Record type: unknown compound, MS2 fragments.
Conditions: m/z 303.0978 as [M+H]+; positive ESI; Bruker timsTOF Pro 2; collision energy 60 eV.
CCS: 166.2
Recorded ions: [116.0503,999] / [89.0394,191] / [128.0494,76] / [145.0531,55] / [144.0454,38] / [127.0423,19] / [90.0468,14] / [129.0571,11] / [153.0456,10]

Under [M+H]+, neutral M equals 303.0978 - 1.0073 = 302.0905 Da.
52 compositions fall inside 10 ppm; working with C15H14N2O5 (+0.8 ppm; RDBE 10).
Explained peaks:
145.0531 C9H7NO+, loss of C6H8NO4
144.0454 C9H6NO+, loss of C6H9NO4
128.0494 C9H6N+, loss of C6H9NO5
116.0503 C8H6N+, loss of C7H9NO5
So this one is 4-(2-hydroxyquinoline-4-carbonyl)morpholine-2-carboxylic acid, C15H14N2O5, with SMILES Oc1cc(C(=O)N2CCOC(C(=O)O)C2)c2ccccc2n1.
